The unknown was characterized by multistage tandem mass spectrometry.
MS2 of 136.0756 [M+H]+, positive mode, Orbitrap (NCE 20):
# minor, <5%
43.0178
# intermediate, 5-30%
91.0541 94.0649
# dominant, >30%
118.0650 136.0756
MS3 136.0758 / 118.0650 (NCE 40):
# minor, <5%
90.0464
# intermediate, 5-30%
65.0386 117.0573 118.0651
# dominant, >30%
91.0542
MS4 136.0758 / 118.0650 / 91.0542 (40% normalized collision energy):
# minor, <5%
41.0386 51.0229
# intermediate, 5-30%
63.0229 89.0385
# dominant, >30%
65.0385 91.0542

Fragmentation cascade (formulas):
C8H10NO+, minus H2O gives C8H8N+, minus CHN gives C7H7+
1. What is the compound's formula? C8H9NO
2. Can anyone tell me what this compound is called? 2'-Aminoacetophenone
3. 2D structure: CC(=O)c1ccccc1N
4. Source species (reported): Vitis vinifera, Castanopsis cuspidata
